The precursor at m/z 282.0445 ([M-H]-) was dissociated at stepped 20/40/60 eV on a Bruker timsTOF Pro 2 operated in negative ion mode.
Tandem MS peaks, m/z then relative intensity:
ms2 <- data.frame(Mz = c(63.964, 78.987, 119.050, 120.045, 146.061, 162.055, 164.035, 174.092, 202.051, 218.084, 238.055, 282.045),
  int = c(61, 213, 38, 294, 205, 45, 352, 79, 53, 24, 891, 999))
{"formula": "C12H13NO5S", "smiles": "O=C(O)c1cccc(C(=O)NC2CCS(=O)(=O)C2)c1"}
